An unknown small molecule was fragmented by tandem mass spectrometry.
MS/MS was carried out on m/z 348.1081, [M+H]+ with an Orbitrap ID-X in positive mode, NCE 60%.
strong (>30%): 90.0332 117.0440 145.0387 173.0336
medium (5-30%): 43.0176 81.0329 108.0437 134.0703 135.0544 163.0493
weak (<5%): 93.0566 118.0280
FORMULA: C18H13N5O3
GROUPS: amide; benzene ring
SMILES: Cc1nc(-c2cccc(NC(=O)c3ccc(-c4ncon4)cc3)c2)no1
